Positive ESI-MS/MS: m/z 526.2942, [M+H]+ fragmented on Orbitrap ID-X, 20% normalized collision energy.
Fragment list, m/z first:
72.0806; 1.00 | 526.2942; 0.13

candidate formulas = C21H41ClF5N5O2 (+0.1 ppm), C21H42Cl2FN9O (-0.8 ppm), C28H48NO2PS2 (+1.0 ppm), C30H35N7O2 (+3.2 ppm); 89 CHNOPSFCl formulas within 5 ppm
formula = C30H35N7O2
name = Almonertinib
smiles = C=CC(=O)Nc1cc(Nc2nccc(-c3cn(C4CC4)c4ccccc34)n2)c(OC)cc1N(C)CCN(C)C
